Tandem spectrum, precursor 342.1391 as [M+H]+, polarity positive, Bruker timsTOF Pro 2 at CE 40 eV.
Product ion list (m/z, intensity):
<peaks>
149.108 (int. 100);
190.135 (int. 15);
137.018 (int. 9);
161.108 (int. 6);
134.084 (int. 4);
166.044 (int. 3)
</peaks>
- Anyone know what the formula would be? C17H19N5OS
- Major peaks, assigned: 190.135 C11H16N3+; 161.108 C10H13N2+; 149.108 C9H13N2+; 137.018 C6H5N2S+; 134.084 C8H10N2+
- Inferred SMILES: c1(-c2ccsc2)noc(CN2CCc3c(nc(C4CC4)n3C)C2)n1
